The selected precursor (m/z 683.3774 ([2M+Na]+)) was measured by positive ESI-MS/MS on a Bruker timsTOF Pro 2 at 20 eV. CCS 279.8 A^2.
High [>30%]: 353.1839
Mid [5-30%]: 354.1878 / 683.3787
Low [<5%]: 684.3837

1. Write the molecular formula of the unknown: C19H26N2O3
2. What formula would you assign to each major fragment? 353.1839 C19H26N2NaO3+
